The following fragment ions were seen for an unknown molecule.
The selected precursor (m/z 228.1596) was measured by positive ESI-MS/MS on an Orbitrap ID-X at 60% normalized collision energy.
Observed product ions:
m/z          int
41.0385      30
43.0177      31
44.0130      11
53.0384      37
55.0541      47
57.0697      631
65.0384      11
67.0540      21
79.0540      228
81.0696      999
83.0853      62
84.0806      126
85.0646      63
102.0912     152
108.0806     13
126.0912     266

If [M+H]+ is correct, the neutral compound is 228.1596 - 1.0073 = 227.1523 Da.
Within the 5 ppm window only C12H21NO3 is returned (error +0.8 ppm, RDBE 3).
My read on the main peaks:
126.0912 C7H12NO+, loss of C5H10O2
102.0912 C5H12NO+, loss of C7H10O2
85.0646 C5H9O+, loss of C7H13NO2
84.0806 C5H10N+, loss of C7H12O3
81.0696 C6H9+, loss of C6H13NO3
79.0540 C6H7+, loss of C6H15NO3
57.0697 C4H9+, loss of C8H13NO3; butyl cation
Parts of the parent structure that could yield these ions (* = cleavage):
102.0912 *NC(=O)C(C)(C)C
85.0646 *C(=O)C(C)(C)C
81.0696 *C1CCC(*)CC1
79.0540 *C1CCC(*)CC1
With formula C12H21NO3, the structure that explains the spectrum is CC(C)(C)C(=O)NC1CCC(C(=O)O)CC1.
